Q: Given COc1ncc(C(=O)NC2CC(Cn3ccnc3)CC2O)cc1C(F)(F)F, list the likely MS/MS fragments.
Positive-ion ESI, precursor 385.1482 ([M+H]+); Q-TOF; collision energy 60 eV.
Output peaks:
# >30%
163.001,176.032,204.027
# 5-30%
69.046,77.039,79.055,97.066,142.010,147.006,156.026
# <5%
73.010,101.020,107.011,128.031,135.006,142.995,148.037,175.001,221.054
CCS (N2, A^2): 197.1
